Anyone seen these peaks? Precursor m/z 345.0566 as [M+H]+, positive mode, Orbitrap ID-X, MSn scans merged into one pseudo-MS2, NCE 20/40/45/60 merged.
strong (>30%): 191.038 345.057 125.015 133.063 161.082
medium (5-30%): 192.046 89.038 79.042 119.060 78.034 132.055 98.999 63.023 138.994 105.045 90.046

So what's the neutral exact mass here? 344.0499. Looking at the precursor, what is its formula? C16H14ClN4OS+. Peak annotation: 192.046 C8H8N4S+; 191.038 C8H7N4S+; 161.082 C8H9N4+; 125.015 C7H6Cl+; 89.038 C7H5+. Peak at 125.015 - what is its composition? C7H6Cl+. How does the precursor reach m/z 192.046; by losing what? C8H6ClO. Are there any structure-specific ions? 125.015 = chlorobenzyl. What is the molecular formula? C16H13ClN4OS. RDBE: 12. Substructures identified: ketone, thioether, benzene ring, pyridine, aryl chloride. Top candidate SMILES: O=C(CSc1nnc(-c2cccnc2)n1C)c1ccc(Cl)cc1.
